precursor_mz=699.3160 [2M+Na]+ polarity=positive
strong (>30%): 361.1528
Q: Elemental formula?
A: C20H22N2O3
Q: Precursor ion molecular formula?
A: C40H44N4NaO6+
Q: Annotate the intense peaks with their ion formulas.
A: 361.1528 C20H22N2NaO3+
Q: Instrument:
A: Bruker timsTOF Pro 2
Q: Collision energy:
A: 40 eV
Q: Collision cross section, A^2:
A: 268.7
